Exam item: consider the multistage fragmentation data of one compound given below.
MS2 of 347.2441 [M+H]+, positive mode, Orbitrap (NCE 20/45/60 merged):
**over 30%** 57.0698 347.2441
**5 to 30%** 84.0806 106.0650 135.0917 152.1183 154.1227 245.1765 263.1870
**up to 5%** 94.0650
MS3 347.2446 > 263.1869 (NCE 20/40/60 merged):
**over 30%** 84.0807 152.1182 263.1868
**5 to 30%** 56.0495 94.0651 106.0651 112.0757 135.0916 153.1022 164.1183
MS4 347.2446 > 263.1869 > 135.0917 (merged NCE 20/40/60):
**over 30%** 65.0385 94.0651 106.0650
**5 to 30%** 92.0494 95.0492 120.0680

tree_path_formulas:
C19H31N4O2+ -(C5H8O)-> C14H23N4O+ -(C6H12N2O)-> C8H11N2+
Question: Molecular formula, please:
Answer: C19H30N4O2
Question: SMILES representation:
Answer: C1CCC(C(=O)NCc2cccc(N(C)C)n2)CN1C(=O)C(C)(C)C
